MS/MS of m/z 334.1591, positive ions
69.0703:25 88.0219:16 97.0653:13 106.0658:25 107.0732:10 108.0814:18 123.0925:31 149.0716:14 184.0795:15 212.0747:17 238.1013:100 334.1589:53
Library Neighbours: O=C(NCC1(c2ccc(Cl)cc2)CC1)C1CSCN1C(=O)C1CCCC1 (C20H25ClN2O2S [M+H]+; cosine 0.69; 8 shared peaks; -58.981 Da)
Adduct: [M+H]+
Formula: C17H23N3O2S
Precursor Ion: C17H24N3O2S+
Fragments: 238.1013 C11H16N3OS+, 123.0925 C7H11N2+, 106.0658 C7H8N+
Name: 3-cyclopentanecarbonyl-N-[(6-methylpyridin-3-yl)methyl]-1,3-thiazolidine-4-carboxamide
Smiles: Cc1ccc(CNC(=O)C2CSCN2C(=O)C2CCCC2)cn1
Instrument: Bruker timsTOF Pro 2
Collision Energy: 20/40/60 eV combined
Ccs: 179.7
